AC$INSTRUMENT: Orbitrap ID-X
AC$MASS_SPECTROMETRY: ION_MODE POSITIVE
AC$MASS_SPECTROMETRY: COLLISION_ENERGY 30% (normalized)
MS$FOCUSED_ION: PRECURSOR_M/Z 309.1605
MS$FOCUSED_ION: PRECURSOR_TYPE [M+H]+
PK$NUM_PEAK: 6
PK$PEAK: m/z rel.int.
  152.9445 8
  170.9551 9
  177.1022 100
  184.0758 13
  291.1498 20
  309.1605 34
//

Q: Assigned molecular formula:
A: C19H20N2O2
Q: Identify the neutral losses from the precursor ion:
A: H2O (water) to 291.1498
Q: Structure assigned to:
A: N-[3-(2-oxopyrrolidin-1-yl)phenyl]-3-phenylpropanamide
Q: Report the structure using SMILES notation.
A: c1ccccc1CCC(=O)Nc1cccc(N2CCCC2=O)c1
